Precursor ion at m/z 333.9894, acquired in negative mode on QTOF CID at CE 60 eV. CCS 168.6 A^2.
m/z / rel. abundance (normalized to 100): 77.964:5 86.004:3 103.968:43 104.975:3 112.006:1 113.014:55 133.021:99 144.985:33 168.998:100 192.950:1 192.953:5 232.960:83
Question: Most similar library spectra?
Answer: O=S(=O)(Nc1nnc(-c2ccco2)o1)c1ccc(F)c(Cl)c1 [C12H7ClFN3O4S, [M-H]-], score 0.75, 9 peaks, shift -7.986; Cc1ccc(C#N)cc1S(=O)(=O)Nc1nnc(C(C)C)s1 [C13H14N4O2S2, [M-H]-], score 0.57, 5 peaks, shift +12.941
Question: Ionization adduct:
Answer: [M-H]-
Question: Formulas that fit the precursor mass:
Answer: C11H11ClFN3O2S2 (+0.5 ppm), C10H13Cl2F2NO3S (+1.6 ppm), C13H12Cl2FNO2S (+5.1 ppm); 96 CHNOPSFCl formulas within 10 ppm
Question: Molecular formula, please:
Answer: C11H11ClFN3O2S2
Question: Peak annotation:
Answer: 192.953 C6H3ClFO2S-, 77.964 NO2S-
Question: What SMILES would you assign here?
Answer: CC(C)c1nnc(NS(=O)(=O)c2cc(F)ccc2Cl)s1
